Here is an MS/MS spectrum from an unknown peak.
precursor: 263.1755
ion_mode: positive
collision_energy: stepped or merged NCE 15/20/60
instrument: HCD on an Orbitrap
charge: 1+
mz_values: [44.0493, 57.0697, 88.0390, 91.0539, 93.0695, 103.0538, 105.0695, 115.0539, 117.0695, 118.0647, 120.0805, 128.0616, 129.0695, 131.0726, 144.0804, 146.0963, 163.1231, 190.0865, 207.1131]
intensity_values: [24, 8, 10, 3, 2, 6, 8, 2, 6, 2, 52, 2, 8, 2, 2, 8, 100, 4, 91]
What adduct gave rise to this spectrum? [M+H]+. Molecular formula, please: C15H22N2O2. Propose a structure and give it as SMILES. CC(C)(C)OC(=O)N1CCNCC1c1ccccc1.
